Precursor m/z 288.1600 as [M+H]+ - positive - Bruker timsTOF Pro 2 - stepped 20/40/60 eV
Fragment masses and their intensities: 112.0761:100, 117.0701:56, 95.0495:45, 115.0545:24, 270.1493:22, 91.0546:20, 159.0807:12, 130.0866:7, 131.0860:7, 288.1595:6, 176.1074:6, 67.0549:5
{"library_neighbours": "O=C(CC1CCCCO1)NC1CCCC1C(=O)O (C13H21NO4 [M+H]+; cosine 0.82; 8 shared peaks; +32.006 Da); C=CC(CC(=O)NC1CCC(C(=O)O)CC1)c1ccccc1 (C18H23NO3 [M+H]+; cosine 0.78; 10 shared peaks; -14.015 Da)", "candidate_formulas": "C17H21NO3 (+2.0 ppm), C7H19F2N7O3 (+3.4 ppm), C7H22FN7O2S (-4.3 ppm), C11H22N5O2P (+5.6 ppm), C11H23F2NO5 (-5.9 ppm); 16 CHNOPSFCl formulas within 10 ppm", "formula": "C17H21NO3", "precursor_ion": "C17H22NO3+", "smiles": "C=CC(CC(=O)NC1CCCC1C(=O)O)c1ccccc1"}
